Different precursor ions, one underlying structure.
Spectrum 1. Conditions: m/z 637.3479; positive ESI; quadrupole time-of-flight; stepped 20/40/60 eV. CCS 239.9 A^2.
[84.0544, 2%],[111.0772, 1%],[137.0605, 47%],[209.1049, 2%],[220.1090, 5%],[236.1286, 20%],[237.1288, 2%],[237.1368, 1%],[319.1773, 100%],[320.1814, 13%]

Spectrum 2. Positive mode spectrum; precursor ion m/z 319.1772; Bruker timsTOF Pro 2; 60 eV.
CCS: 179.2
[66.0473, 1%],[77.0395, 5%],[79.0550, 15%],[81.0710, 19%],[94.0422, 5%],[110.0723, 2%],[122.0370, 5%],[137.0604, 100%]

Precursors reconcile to 318.1703 from 637.3479 as [2M+H]+; 318.1699 from 319.1772 as [M+H]+.
1. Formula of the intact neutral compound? C16H22N4O3
2. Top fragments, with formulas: from the [2M+H]+ precursor, 319.1773 C16H23N4O3+; 236.1286 C13H18NO3+; 137.0605 C8H9O2+
3. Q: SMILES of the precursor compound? O(C)C1CC(c2nncn2C)N(C(=O)c2cc(C)c(CC)o2)C1
